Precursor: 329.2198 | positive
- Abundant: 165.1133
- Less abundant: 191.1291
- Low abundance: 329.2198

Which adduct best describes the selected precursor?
[M+H]+
Neutral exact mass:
328.2124
Neutral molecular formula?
C16H24N8
Major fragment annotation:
191.1291 C10H15N4+, 165.1133 C8H13N4+
Predicted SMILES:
CN(C)c1ccnc(N2CCN(c3nccc(N(C)C)n3)CC2)n1
Best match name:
2-{4-[4-(dimethylamino)pyrimidin-2-yl]piperazin-1-yl}-N,N-dimethylpyrimidin-4-amine
Instrument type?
Orbitrap ID-X
CE:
45% (normalized)
